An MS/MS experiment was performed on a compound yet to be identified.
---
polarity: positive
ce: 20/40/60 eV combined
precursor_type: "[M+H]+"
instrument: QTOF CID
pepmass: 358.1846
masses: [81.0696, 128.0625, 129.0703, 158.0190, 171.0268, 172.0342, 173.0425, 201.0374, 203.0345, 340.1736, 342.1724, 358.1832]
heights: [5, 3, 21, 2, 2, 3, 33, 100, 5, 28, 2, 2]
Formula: C21H27NO2S
Smiles: Cc1ccc(-c2ccsc2C(=O)NCCCC2CCCCC2O)cc1
Name: N-[3-(2-hydroxycyclohexyl)propyl]-3-(4-methylphenyl)thiophene-2-carboxamide
